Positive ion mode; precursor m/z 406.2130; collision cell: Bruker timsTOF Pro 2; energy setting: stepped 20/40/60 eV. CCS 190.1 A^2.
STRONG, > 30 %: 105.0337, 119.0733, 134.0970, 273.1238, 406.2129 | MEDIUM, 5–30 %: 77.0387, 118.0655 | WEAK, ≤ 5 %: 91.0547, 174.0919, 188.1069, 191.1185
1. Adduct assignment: [M+H]+
2. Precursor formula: C24H28N3O3+
3. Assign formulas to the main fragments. 273.1238 C15H17N2O3+; 134.0970 C9H12N+; 119.0733 C8H9N+; 105.0337 C7H5O+; 77.0387 C6H5+
4. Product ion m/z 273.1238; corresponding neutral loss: C9H11N
5. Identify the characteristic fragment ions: 105.0337 = benzoyl; 77.0387 = phenyl
6. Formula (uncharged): C24H27N3O3
7. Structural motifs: amide; lactam; benzene ring; piperazine
8. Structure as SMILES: CCc1ccccc1N1CC(C(=O)N2CCN(C(=O)c3ccccc3)CC2)CC1=O
9. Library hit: 4-(4-benzoylpiperazine-1-carbonyl)-1-(2-ethylphenyl)pyrrolidin-2-one
